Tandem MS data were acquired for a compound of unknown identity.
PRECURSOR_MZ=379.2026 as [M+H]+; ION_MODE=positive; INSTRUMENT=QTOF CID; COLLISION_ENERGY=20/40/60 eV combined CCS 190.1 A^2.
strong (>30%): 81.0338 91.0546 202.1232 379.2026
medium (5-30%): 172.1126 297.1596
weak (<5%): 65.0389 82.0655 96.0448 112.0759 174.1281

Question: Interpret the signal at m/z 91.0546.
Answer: C7H7+
Question: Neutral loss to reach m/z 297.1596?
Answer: C5H6O
Question: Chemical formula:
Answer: C23H26N2O3
Question: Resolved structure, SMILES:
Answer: O=C(C1CCN(Cc2ccccc2)CC1)N(Cc1ccco1)Cc1ccco1
Question: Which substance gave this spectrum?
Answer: 1-benzyl-N,N-bis[(furan-2-yl)methyl]piperidine-4-carboxamide
